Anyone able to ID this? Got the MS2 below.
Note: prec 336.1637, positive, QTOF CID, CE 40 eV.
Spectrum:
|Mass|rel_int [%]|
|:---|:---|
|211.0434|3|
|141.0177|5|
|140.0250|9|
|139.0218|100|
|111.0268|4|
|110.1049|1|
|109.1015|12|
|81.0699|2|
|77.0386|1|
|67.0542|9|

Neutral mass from [M+H]+: 336.1637 - 1.0073 = 335.1564 Da.
Elemental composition C18H25NO3S (+2.7 ppm, RDBE 7), picked from 34 formulas within 10 ppm.
Main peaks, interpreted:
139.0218 C7H7OS+, loss of C11H19NO2
111.0268 C6H7S+, loss of C12H19NO3
109.1015 C8H13+, loss of C10H13NO3S
67.0542 C5H7+, loss of C13H19NO3S
Fragment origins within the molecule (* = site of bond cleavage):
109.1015 *CCC1=CCCCC1
Annotated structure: N-[2-(cyclohex-1-en-1-yl)ethyl]-3-(4-methylbenzenesulfonyl)propanamide (C18H25NO3S), C1CCCC=C1CCNC(=O)CCS(=O)(=O)c1ccc(C)cc1
